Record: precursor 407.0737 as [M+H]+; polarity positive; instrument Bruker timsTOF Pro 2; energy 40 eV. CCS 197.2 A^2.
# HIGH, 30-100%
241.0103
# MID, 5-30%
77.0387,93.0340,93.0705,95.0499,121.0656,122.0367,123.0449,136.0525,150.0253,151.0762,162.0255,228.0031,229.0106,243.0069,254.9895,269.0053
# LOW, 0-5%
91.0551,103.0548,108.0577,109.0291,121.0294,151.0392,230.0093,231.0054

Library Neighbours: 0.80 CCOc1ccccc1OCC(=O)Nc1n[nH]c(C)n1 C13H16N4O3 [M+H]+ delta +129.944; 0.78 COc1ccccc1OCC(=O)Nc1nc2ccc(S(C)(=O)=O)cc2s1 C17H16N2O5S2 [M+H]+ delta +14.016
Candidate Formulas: C18H18N2O5S2 (+1.7 ppm), C17H17F3O6S (-8.3 ppm), C21H12F2N4OS (-8.8 ppm); 258 CHNOPSFCl formulas within 10 ppm
Formula: C18H18N2O5S2
Fragments: 162.0255 C8H6N2S+; 151.0762 C9H11O2+; 123.0449 C7H7O2+; 121.0656 C8H9O+; 95.0499 C6H7O+
Rdbe: 11
Smiles: c12cc(S(C)(=O)=O)ccc1nc(NC(=O)COc1ccccc1OCC)s2
